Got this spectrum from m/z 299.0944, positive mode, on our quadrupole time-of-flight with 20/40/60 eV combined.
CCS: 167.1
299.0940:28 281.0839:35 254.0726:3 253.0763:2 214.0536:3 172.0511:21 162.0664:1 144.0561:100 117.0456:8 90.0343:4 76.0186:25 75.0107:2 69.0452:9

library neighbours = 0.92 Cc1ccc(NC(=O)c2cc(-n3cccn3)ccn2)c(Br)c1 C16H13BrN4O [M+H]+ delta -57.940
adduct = [M+H]+
candidate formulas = C15H11FN4O2 (+1.7 ppm), C7H15F5N4OS (-5.2 ppm), C9H13F3N4O4 (-5.9 ppm), C13H10F4N4 (+9.9 ppm); 46 CHNOPSFCl formulas within 10 ppm
formula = C15H11FN4O2
smiles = c1(NC(=O)c2cc(-n3cccn3)ccn2)cc(F)ccc1O
